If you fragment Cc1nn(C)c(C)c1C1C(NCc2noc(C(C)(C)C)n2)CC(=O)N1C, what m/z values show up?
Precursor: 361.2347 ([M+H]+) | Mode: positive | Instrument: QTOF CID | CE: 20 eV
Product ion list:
(111.092 8)  (125.071 5)  (150.067 5)  (167.093 10)  (194.129 4)  (204.116 9)  (206.130 13)  (235.156 11)  (251.151 90)  (288.183 4)  (330.193 100)  (361.236 20)
Ion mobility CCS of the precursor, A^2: 190.0
